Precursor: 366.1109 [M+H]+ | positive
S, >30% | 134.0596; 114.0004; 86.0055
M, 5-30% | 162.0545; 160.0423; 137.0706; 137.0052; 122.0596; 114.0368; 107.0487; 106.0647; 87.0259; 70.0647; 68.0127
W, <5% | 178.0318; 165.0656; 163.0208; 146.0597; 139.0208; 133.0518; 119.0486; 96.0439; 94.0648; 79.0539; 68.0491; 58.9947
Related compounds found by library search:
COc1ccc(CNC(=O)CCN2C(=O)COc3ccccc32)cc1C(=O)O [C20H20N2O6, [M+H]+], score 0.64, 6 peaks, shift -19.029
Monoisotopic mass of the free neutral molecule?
365.1045
Candidate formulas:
C17H20NO6P (+2.2 ppm), C16H19N3O5S (-2.5 ppm), C11H18Cl2FN9 (-2.7 ppm), C12H20F5N3S2 (+4.8 ppm); 54 CHNOPSFCl formulas within 5 ppm
What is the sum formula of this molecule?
C16H19N3O5S
Major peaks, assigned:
137.0706 C7H9N2O+, 137.0052 C7H5OS+, 134.0596 C8H8NO+, 114.0368 C5H8NS+, 114.0004 C4H4NOS+, 107.0487 C7H7O+, 106.0647 C7H8N+, 70.0647 C4H8N+
Class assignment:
Organoheterocyclic compounds > Lactams > Beta lactams
Biosynthetic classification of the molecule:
Amino acids and Peptides; β-lactams
Top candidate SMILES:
O=C(O)C1N2C(=O)C(NC(=O)C(N)c3ccc(O)cc3)C2SC1(C)C
Compound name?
amoxicillin
Instrument:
Orbitrap ID-X
Which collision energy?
NCE 60%
